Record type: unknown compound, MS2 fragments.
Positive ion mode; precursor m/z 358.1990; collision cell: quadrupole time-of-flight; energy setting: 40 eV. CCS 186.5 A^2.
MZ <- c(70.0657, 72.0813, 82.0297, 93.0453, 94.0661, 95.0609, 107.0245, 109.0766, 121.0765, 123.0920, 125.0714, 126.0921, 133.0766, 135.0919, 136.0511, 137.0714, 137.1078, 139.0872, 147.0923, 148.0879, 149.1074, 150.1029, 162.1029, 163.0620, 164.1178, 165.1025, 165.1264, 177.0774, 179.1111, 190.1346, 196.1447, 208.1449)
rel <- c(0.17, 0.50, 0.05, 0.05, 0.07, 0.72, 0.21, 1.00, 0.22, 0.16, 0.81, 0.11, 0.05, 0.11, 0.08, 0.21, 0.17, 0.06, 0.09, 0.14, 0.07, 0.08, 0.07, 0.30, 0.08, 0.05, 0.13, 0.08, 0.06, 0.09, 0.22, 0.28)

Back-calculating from [M+H]+, 358.1990 - 1.0073 yields a neutral mass of 357.1917 Da.
At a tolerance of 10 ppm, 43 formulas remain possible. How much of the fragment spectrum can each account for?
C17H23N7O2 +1.1 ppm, 99%
C14H24FN7O3 -2.1 ppm, 100%
C14H27N7O2S -8.3 ppm, 100%
Coverage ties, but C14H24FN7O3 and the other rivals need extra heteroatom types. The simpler C17H23N7O2 is right (+1.1 ppm; RDBE 10).
Breaking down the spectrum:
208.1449 C11H18N3O+, loss of C6H6N4O
196.1447 C10H18N3O+, loss of C7H6N4O
163.0620 C7H7N4O+, loss of C10H17N3O
137.0714 C7H9N2O+, loss of C10H15N5O
125.0714 C6H9N2O+, loss of C11H15N5O
121.0765 C7H9N2+, loss of C10H15N5O2
109.0766 C6H9N2+, loss of C11H15N5O2
95.0609 C5H7N2+, loss of C12H17N5O2
72.0813 C4H10N+, loss of C13H14N6O2
These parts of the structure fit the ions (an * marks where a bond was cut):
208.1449 *CC1OCCN(CC)C1c1cnn(C)c1
196.1447 *C1OCCN(CC)C1c1cnn(C)c1
163.0620 *CNc1ncnc2onc(C)c12
95.0609 *C(*)c1cnn(C)c1
In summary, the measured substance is C1(CNc2ncnc3onc(C)c23)OCCN(CC)C1c1cnn(C)c1, of composition C17H23N7O2.
